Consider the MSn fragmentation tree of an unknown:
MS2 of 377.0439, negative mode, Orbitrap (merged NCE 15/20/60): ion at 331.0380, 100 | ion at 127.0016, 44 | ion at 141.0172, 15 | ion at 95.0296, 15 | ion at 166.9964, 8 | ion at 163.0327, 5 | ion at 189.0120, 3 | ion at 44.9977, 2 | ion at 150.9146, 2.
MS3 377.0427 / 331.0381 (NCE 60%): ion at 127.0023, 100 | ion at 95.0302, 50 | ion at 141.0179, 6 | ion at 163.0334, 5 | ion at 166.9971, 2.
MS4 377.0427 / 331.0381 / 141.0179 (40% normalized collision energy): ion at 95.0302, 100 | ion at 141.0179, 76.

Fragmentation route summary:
C17H14FN2O3S2-, minus CH2O2 gives C16H12FN2OS2-, minus C9H6N2OS gives C7H6FS-
How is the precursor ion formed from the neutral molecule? [M+HCOO]-. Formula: C16H13FN2OS2. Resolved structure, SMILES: Cc1nc2cc(NC(=O)CSc3ccc(F)cc3)ccc2s1.
